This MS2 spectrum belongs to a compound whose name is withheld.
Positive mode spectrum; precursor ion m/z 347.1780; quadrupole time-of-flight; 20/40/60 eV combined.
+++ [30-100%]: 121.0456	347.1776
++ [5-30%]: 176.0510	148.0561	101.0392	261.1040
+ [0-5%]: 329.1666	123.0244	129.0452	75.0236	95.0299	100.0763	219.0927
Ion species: [M+H]+
Monoisotopic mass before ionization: 346.1693
Calculated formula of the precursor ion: C19H24FN2O3+
Peak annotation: 261.1040 C14H14FN2O2+, 176.0510 C10H7FNO+, 148.0561 C9H7FN+
The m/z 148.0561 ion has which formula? C9H7FN+
Interpret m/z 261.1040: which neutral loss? C5H10O
Identify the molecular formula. C19H23FN2O3
Note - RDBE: 9
Annotated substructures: alcohol; tertiary amine; benzene ring; morpholine; aryl fluoride
Suggested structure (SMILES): C1CCC(C2COCCN2Cc2coc(-c3ccc(F)cc3)n2)C1O
